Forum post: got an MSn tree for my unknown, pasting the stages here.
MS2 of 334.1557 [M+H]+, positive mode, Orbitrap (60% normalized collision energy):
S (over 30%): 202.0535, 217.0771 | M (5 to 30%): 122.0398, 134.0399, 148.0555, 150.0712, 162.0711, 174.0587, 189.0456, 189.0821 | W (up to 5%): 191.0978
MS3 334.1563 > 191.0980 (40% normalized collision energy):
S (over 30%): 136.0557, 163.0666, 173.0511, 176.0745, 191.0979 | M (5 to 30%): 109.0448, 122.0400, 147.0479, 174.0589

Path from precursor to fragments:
C17H21FN3O3+ -(C6H9NO3)-> C11H12FN2+
FORMULA: C17H20FN3O3
SMILES: CCc1c(C(=O)NCC(C)CC(=O)O)cnn1-c1ccc(F)cc1
